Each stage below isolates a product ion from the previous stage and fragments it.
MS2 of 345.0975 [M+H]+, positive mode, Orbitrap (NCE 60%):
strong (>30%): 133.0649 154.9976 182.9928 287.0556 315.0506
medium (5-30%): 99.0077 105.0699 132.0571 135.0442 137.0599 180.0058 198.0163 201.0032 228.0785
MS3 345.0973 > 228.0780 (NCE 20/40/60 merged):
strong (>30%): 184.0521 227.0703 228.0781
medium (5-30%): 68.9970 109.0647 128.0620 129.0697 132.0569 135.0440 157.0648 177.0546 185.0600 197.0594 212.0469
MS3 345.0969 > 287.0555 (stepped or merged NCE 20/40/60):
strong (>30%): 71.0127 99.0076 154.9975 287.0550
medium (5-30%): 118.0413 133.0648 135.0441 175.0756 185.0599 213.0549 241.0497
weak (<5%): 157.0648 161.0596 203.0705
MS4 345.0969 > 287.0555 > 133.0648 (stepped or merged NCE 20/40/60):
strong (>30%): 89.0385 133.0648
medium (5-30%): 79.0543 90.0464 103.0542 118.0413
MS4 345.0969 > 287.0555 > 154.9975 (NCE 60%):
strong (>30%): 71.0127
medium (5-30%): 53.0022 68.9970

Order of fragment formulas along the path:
C18H17O7+ -(C3H6O)-> C15H11O6+
formula: C18H16O7
class: Flavonoids / O-methylated flavonoids
np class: Shikimates and Phenylpropanoids; Flavonoids
name: Nevadensin
smiles: COc1ccc(-c2cc(=O)c3c(O)c(OC)c(O)c(OC)c3o2)cc1
reported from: Mentha x piperita, Limnophila geoffrayi, Ocimum americanum, Helianthus annuus and 26 more
